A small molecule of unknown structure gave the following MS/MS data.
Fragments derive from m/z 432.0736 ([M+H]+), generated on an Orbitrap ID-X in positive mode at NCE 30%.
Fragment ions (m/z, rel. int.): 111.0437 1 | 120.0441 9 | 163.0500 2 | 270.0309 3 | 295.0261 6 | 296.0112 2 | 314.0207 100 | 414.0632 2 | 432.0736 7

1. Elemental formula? C19H12F3N5O2S
2. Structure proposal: O=C(NN=Cc1cccc(O)c1)c1cc2nc(-c3cccs3)cc(C(F)(F)F)n2n1
